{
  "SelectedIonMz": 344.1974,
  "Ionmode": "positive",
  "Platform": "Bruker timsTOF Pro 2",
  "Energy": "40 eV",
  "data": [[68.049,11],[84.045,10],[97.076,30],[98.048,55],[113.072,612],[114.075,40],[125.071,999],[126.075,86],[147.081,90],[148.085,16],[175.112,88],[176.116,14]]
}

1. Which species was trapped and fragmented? [M+H]+
2. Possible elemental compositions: C11H27ClFN7O2 (+0.7 ppm), C19H25N3O3 (+1.5 ppm), C16H29ClF3NO (+3.3 ppm); 39 CHNOPSFCl formulas within 10 ppm
3. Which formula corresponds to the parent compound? C19H25N3O3
4. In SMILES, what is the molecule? COc1cc(C2(C(=O)NCc3cn(C)nc3OC)CCC2)ccc1C
5. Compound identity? N-[(3-methoxy-1-methyl-1H-pyrazol-4-yl)methyl]-1-(3-methoxy-4-methylphenyl)cyclobutane-1-carboxamide
